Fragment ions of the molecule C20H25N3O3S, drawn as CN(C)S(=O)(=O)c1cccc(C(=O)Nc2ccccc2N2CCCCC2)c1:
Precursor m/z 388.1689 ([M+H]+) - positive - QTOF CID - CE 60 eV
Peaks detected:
M/Z	105.034	171.092	168.996	121.029	77.039	212.038	108.081	173.108
Abund	999	748	398	274	212	156	141	137
assignment	C7H5O+	C11H11N2+	C7H5O3S+	-	C6H5+	C9H10NO3S+	-	C11H13N2+
CCS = 197.1
